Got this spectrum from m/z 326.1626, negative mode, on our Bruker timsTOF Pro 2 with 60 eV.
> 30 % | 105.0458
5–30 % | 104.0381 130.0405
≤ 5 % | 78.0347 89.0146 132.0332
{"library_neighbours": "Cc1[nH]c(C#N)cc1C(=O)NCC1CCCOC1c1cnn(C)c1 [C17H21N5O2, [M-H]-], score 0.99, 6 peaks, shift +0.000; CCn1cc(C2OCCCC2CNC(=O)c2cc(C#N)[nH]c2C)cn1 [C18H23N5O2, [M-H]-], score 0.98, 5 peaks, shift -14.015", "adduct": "[M-H]-", "neutral_mass": "327.1695", "candidate_formulas": "C17H21N5O2 (+1.1 ppm), C12H24F3N5S (-1.8 ppm), C12H22ClN9 (+3.7 ppm), C11H26ClN5O4 (+7.8 ppm); 30 CHNOPSFCl formulas within 10 ppm", "formula": "C17H21N5O2", "fragments": "130.0405 C7H4N3-; 105.0458 C6H5N2-; 104.0381 C6H4N2-", "groups": "amide; nitrile; pyrazole", "smiles": "Cc1[nH]c(C#N)cc1C(=O)NCC1CCCOC1c1ccnn1C"}
